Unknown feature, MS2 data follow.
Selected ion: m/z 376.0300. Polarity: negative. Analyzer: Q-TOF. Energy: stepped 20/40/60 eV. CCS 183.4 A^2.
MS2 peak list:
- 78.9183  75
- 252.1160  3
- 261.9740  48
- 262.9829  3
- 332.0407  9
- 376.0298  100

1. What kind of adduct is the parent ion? [M-H]-
2. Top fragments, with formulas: 332.0407 C15H15BrN3O-; 261.9740 C11H7BrN2O-; 78.9183 Br-
3. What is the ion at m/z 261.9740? C11H7BrN2O-
4. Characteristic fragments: 78.9183 = bromide
5. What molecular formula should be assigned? C16H16BrN3O3
6. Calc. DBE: 10
7. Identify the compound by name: 1-[1-(4-bromophenyl)-5-methyl-1H-pyrazole-3-carbonyl]pyrrolidine-2-carboxylic acid
8. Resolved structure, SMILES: n1(-c2ccc(Br)cc2)nc(C(=O)N2CCCC2C(=O)O)cc1C
